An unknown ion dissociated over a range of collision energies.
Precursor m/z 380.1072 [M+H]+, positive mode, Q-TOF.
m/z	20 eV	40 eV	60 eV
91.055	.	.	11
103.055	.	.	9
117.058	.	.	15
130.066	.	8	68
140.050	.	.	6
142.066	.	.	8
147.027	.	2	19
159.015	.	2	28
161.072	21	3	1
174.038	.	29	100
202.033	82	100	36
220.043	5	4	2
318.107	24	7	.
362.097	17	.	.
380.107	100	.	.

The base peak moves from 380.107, C20H18N3O3S+, at the lowest energy to 174.038, C10H8NS+, at the highest.
Molecular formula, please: C20H17N3O3S. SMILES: Cc1ccc(-c2nc(C(=O)Nc3ccccc3N3CCOC3=O)cs2)cc1.
